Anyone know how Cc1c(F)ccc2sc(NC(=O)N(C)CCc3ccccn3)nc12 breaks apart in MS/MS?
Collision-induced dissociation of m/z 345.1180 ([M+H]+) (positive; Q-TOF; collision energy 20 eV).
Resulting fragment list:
strong (>30%): 137.108 [C8H13N2+] 209.019 [C9H6FN2OS+]
medium (5-30%): 94.065 [C6H8N+] 163.087 [C9H11N2O+]
weak (<5%): 345.117 [C17H18FN4OS+] 106.065 [C7H8N+] 211.016
